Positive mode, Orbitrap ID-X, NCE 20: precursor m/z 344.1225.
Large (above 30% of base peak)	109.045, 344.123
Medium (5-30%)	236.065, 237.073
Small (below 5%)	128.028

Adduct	[M+H]+
Formula	C18H18FN3OS
Precursor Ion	C18H19FN3OS+
Diagnostic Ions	109.045 = fluorobenzyl
Groups	thioether, benzene ring, aryl fluoride
Smiles	S(Cc1ccc(F)cc1)c1nnc(COc2ccccc2C)n1C
